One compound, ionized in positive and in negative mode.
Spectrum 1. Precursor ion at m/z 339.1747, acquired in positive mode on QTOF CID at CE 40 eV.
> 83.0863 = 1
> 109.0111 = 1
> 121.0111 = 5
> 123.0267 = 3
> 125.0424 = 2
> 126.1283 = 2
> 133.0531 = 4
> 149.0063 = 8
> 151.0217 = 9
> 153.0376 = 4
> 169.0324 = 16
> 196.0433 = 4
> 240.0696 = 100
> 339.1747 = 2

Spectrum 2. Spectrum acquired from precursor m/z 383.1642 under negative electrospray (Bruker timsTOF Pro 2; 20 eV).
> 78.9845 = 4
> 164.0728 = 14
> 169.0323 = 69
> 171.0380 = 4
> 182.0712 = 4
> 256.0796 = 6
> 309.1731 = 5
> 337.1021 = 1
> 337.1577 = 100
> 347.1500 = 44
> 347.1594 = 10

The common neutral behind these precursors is 338.1674 from 339.1747 as [M+H]+, 338.1660 from 383.1642 as [M+HCOO]-.
Suggest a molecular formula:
C17H26N2O3S
Which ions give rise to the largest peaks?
from the [M+H]+ precursor, 240.0696 C11H14NO3S+, 169.0324 C8H9O2S+, 151.0217 C8H7OS+, 149.0063 C8H5OS+, 121.0111 C7H5S+
Resolved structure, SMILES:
CC1(C)CCCN1CCNC(=O)Cc1ccccc1S(C)(=O)=O
